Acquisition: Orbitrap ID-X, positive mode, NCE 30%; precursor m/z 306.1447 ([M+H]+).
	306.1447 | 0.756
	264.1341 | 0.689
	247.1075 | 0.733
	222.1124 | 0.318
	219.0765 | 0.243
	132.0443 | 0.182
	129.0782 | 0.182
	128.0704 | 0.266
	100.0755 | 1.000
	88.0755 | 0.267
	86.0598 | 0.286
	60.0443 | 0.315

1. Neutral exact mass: 305.1376
2. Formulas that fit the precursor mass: C15H19N3O4 (-0.4 ppm), C12H23ClF3NO2 (+1.6 ppm), C10H20ClN7O2 (+2.4 ppm), C10H22F3N3O2S (-3.5 ppm); 14 CHNOPSFCl formulas within 5 ppm
3. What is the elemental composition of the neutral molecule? C15H19N3O4
4. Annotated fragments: 264.1341 C13H18N3O3+, 247.1075 C13H15N2O3+, 100.0755 C5H10NO+
5. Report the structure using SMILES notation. CC(=O)NN=Cc1ccc(OCC(=O)N2CCOCC2)cc1
